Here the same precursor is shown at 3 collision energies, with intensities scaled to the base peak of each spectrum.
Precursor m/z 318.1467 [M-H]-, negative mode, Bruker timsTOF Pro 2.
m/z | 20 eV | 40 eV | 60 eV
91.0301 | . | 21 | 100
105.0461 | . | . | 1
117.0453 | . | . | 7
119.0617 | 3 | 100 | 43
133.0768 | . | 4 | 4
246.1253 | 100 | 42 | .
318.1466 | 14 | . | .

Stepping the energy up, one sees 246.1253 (C13H16N3O2-) lose its lead to 91.0301 (C5H3N2-).
1. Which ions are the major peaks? 246.1253 C13H16N3O2-; 119.0617 C7H7N2-; 91.0301 C5H3N2-
2. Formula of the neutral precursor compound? C16H21N3O4
3. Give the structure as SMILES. O=C(O)CCN(C(=O)c1ccnc(C2CC2)n1)C1CCOCC1
